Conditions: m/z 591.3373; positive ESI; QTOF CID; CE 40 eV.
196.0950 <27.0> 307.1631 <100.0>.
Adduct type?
[2M+Na]+
Which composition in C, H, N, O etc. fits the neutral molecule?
C14H24N2O4
Label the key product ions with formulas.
307.1631 C14H24N2NaO4+; 196.0950 C8H15NNaO3+
functional_groups:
carboxylic acid, amide, piperidine
Annotation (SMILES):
CC(C)(C)C(=O)NCCC(=O)N1CCCCC1C(=O)O
State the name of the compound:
1-[3-(2,2-dimethylpropanamido)propanoyl]piperidine-2-carboxylic acid
